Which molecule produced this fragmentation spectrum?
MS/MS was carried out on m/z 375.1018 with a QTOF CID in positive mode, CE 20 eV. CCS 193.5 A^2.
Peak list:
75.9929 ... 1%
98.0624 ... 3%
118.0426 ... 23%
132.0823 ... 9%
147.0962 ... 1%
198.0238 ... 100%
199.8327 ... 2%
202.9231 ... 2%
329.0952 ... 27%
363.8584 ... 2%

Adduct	[M+H]+
Formula	C18H18N2O5S
Rdbe	11
Smiles	O=S(N)(=O)Cc1cccc(C(=O)N2Cc3ccccc3CC2C(=O)O)c1
